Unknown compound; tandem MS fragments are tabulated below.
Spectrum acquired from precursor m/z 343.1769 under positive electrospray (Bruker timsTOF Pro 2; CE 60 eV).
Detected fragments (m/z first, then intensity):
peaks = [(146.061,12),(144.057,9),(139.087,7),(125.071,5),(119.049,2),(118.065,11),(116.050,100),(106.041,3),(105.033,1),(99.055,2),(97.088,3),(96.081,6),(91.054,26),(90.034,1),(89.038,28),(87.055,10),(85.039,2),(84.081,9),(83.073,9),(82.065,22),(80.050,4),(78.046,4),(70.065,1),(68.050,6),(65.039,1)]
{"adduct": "[M+H]+", "formula": "C18H22N4O3", "smiles": "N#CCc1ccc(OCC(=O)N2CCC(N3CCNC3=O)CC2)cc1", "name": "2-(4-{2-oxo-2-[4-(2-oxoimidazolidin-1-yl)piperidin-1-yl]ethoxy}phenyl)acetonitrile"}
